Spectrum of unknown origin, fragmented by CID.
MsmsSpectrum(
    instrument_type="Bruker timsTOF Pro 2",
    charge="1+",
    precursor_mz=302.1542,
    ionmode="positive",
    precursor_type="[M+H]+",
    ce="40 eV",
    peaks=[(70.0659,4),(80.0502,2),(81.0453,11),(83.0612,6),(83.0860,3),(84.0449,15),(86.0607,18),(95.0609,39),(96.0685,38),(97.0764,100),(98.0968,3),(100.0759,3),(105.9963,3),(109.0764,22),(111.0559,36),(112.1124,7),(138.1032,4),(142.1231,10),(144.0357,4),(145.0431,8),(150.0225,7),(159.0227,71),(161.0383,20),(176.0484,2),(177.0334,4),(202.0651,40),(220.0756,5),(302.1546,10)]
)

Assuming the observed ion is [M+H]+, M is 302.1542 - 1.0073 = 301.1469 Da.
Of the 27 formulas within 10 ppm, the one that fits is C13H23N3O3S (+3.0 ppm, RDBE 4).
How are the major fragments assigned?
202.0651 C7H12N3O2S+, loss of C6H12O
97.0764 C5H9N2+, loss of C8H15NO3S
96.0685 C5H8N2+, loss of C8H16NO3S
95.0609 C5H7N2+, loss of C8H17NO3S
86.0607 C4H8NO+, loss of C9H16N2O2S
Bond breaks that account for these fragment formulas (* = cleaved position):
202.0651 *CCN(*)S(=O)(=O)c1c(C)cnn1C
97.0764 *c1c(C)cnn1C
96.0685 *c1c(C)cnn1C
95.0609 *c1c(C)cnn1C
Formula C13H23N3O3S - structure Cc1cnn(C)c1S(=O)(=O)N1CCOCC1CC(C)C.
